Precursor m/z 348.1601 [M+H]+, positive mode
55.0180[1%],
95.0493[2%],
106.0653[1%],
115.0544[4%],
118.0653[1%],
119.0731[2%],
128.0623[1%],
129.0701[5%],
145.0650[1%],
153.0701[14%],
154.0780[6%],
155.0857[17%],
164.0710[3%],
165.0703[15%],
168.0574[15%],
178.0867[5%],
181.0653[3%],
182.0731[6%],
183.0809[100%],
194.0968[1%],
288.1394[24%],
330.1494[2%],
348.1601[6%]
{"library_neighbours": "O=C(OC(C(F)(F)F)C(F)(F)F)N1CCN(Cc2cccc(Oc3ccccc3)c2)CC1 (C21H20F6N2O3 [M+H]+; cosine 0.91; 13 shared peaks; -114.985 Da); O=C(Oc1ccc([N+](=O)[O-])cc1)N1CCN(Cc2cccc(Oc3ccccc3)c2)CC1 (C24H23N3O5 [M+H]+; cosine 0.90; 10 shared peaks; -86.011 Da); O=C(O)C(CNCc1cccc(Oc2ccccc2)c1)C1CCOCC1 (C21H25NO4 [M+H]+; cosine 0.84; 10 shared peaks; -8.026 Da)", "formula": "C22H21NO3", "rdbe": "13", "class": "Benzene and substituted derivatives / Phenylmethylamines", "smiles": "O=C(O)CCc1ccc(NCc2cccc(Oc3ccccc3)c2)cc1", "instrument": "Orbitrap ID-X", "collision_energy": "NCE 15/20/60 merged"}
